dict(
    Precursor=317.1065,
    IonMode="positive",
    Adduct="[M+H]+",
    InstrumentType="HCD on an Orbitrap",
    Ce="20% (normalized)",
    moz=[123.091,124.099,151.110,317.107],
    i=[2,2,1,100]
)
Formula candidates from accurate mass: C15H16N4O2S (-0.5 ppm), C7H18ClFN8OS (-1.5 ppm), C12H23ClFO4P (-4.5 ppm); 29 CHNOPSFCl formulas within 5 ppm
Elemental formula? C15H16N4O2S
Any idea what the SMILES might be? CCn1cnc2c1CN(S(=O)(=O)c1ccc(C#N)cc1)CC2
Identified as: 4-({3-ETHYL-3H,4H,5H,6H,7H-IMIDAZO[4,5-C]PYRIDIN-5-YL}SULFONYL)BENZONITRILE
